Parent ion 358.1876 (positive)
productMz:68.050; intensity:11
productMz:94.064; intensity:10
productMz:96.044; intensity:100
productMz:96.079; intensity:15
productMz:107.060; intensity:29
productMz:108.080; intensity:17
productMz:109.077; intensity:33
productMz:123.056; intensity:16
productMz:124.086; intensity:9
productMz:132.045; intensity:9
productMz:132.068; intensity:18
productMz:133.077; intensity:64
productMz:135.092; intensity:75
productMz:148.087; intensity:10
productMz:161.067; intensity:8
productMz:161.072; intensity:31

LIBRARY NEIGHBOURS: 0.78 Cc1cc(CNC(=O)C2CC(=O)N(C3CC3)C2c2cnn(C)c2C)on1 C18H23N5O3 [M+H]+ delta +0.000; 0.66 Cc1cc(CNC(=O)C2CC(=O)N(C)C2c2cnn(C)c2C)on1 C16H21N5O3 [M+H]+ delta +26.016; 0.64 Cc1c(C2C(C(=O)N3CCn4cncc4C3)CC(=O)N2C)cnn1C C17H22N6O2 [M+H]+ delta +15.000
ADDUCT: [M+H]+
CANDIDATE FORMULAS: C18H23N5O3 (+0.7 ppm), C17H27NO7 (+4.4 ppm), C15H33ClNO4P (-9.1 ppm); 45 CHNOPSFCl formulas within 10 ppm
FORMULA: C18H23N5O3
FRAGMENTS: 161.072 C9H9N2O+; 135.092 C8H11N2+; 133.077 C8H9N2+; 109.077 C6H9N2+; 96.044 C5H6NO+
RDBE: 10
SMILES: O=C1CC(C(=O)NCc2cnc(C)o2)C(c2cnn(C)c2C)N1C1CC1
INSTRUMENT: Bruker timsTOF Pro 2
COLLISION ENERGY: 60 eV
CCS: 178.6
